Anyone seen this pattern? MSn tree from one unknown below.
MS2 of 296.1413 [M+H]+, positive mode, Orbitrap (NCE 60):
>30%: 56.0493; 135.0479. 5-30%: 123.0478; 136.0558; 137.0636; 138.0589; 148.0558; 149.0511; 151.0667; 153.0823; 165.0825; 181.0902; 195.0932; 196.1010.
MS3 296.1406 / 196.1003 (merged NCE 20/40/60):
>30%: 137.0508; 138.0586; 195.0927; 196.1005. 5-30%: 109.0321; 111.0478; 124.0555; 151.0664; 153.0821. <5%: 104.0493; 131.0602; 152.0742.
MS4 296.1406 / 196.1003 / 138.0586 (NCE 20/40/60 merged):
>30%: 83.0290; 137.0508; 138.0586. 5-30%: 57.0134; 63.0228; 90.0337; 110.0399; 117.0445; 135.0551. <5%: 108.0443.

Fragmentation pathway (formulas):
C14H19FN3O3+, minus C4H6NO2 gives C10H13FN2O+, minus C3H6O gives C7H7FN2+
Formula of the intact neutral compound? C14H18FN3O3
Report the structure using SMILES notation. NCC1CN(c2ccc(N3CCOCC3)c(F)c2)C(=O)O1
